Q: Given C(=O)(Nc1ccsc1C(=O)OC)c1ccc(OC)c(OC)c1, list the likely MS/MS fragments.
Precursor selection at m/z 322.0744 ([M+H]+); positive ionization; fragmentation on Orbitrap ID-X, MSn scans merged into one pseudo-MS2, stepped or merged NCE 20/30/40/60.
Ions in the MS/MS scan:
LARGE (30-100%)	66.046,165.055 [C9H9O3+]
MEDIUM (5-30%)	77.038 [C6H5+],79.054 [C6H7+],94.041 [C6H6O+],95.049 [C6H7O+],122.036 [C7H6O2+]
